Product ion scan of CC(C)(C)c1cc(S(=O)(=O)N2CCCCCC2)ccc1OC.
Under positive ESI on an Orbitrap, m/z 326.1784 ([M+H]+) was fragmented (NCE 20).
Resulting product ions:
mz|intensity
57.0698|2
98.0963|14
227.0738|4
245.0843|12
326.1782|100
